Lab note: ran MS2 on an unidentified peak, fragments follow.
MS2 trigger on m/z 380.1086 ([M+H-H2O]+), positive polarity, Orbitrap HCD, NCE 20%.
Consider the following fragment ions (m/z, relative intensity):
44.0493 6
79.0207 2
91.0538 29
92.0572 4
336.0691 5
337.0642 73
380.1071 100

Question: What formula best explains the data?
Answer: C17H23N3O4S2
Question: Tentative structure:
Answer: C(C)(C)c1ccc(C)cc1OC(C)C(=O)Nc1nnc(S(=O)(=O)CC)s1
Question: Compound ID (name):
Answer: N-[5-(ethylsulfonyl)-1,3,4-thiadiazol-2-yl]-2-[5-methyl-2-(propan-2-yl)phenoxy]propanamide
